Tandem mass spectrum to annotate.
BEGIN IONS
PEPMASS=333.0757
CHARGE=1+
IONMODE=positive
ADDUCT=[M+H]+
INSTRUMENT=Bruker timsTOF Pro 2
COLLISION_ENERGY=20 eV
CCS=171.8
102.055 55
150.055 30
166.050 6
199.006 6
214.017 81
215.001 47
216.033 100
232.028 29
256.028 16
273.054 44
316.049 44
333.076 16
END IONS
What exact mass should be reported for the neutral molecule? 332.0678. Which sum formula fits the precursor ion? C12H17N2O7S+. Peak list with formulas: 216.033 C8H10NO4S+; 214.017 C8H8NO4S+; 102.055 C4H8NO2+. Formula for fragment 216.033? C8H10NO4S+. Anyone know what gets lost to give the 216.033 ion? C4H7NO3. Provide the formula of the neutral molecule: C12H16N2O7S. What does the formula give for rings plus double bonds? 6. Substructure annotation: ester, amide, alcohol, methoxy, sulfonamide, benzene ring. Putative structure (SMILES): COC(=O)C(CO)NS(=O)(=O)c1ccc(OC)c(C(N)=O)c1.
